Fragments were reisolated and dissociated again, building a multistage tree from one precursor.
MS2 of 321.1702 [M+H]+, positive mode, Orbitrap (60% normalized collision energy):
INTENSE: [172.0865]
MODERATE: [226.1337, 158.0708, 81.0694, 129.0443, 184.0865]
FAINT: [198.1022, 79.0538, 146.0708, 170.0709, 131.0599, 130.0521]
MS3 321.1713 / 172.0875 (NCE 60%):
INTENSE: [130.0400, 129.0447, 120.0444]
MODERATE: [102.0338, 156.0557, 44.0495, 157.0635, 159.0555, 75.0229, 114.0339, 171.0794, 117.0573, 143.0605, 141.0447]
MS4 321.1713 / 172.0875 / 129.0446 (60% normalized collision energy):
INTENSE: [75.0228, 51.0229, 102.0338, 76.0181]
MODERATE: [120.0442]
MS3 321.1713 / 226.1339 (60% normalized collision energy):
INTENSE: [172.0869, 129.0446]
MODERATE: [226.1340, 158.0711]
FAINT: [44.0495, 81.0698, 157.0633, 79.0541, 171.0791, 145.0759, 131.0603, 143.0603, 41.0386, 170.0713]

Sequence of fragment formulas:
C19H21N4O+, minus C9H11NO gives C10H10N3+, minus C2H5N gives C8H5N2+
C19H21N4O+, minus C5H5NO gives C14H16N3+
FORMULA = C19H20N4O
SMILES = c1ccc2c(N3CCCC(COc4ccncc4)C3)ncnc2c1
